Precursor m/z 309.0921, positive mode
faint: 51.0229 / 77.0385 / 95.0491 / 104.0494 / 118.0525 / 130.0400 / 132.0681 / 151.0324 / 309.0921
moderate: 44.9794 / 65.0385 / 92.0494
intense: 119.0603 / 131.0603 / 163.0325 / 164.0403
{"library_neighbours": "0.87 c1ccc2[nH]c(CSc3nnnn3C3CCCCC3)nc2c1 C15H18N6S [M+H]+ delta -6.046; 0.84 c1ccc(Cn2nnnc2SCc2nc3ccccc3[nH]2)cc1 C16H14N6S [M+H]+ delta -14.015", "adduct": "[M+H]+", "neutral_mass": "308.0844", "candidate_formulas": "C16H18Cl2N2 (+0.4 ppm), C15H12N6S (+1.3 ppm), C10H19ClF2O6 (+3.2 ppm); 32 CHNOPSFCl formulas within 5 ppm", "formula": "C15H12N6S", "fragments": "163.0325 C8H7N2S+, 131.0603 C8H7N2+, 119.0603 C7H7N2+", "groups": "thioether, benzene ring, imidazole", "smiles": "c1ccc(-n2nnnc2SCc2nc3ccccc3[nH]2)cc1", "name": "2-{[(1-phenyl-1H-tetraazol-5-yl)sulfanyl]methyl}-1H-benzimidazole", "instrument": "Orbitrap ID-X, MSn scans merged into one pseudo-MS2", "collision_energy": "NCE 15/20/40/60 merged"}
